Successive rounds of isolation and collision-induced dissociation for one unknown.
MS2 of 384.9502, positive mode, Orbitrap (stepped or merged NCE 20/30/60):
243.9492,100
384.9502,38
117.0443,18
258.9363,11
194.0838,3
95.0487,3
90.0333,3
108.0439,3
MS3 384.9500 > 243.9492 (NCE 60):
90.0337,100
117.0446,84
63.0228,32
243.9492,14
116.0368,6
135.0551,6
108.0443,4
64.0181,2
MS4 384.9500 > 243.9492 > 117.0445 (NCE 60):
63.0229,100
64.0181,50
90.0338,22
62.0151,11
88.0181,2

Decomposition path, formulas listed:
C13H10IN2O2S+ -(C6H5O2S)-> C7H5IN2+ -(I)-> C7H5N2+
adduct: [M+H]+
formula: C13H9IN2O2S
smiles: O=S(=O)(c1ccccc1)n1c(I)cc2cccnc21
